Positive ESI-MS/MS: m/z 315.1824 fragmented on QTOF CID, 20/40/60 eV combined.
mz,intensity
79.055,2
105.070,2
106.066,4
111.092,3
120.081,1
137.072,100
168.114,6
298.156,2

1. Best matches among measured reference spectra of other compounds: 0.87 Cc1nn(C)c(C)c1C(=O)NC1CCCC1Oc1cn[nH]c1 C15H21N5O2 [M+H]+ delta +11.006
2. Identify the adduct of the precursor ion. [M+H]+
3. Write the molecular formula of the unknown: C17H22N4O2
4. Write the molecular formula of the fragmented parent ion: C17H23N4O2+
5. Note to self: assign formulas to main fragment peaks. 168.114 C8H14N3O+; 137.072 C7H9N2O+
6. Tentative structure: Cc1nn(C)c(C)c1C(=O)N(C)C(CC(N)=O)c1ccccc1
